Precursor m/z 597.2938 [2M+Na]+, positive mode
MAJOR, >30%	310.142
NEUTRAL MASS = 287.1521
FORMULA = C17H21NO3
INSTRUMENT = Bruker timsTOF Pro 2
COLLISION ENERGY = 40 eV
CCS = 239.5
